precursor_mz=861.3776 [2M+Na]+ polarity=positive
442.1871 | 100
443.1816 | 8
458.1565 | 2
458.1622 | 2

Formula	C23H25N5O3
Precursor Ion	C46H50N10NaO6+
Rdbe	14
Instrument	Bruker timsTOF Pro 2
Collision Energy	20 eV
Ccs	274.5
